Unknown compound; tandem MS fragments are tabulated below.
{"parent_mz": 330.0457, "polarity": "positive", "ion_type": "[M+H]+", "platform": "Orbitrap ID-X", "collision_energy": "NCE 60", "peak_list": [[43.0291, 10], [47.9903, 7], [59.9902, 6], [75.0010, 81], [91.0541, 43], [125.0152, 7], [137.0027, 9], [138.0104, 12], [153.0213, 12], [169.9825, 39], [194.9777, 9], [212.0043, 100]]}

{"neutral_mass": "329.0390", "fragments": "212.0043 C8H7ClN3S+, 194.9777 C8H4ClN2S+, 125.0152 C7H6Cl+, 91.0541 C7H7+", "diagnostic_ions": "125.0152 = chlorobenzyl; 91.0541 = benzyl/tropylium", "formula": "C16H12ClN3OS", "rdbe": "12", "groups": "amide, benzene ring, aryl chloride", "smiles": "c1cccc(CC(=O)Nc2nnc(-c3ccccc3Cl)s2)c1"}
